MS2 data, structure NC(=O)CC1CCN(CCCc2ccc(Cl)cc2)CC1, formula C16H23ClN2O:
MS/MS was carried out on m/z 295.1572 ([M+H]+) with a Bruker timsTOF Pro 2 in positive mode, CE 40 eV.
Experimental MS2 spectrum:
intense (30-100%) | 96.0811 [C6H10N+] 125.0158 [C7H6Cl+] 234.1053 [C14H17ClN+]
moderate (5-30%) | 81.0703 [C6H9+] 82.0653 [C5H8N+] 83.0494 [C5H7O+] 84.0812 [C5H10N+] 86.0604 [C4H8NO+] 126.0917 [C7H12NO+] 140.1074 [C8H14NO+] 155.0260 278.1300 [C16H21ClNO+] 295.1581 [C16H24ClN2O+]
CCS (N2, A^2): 165.0
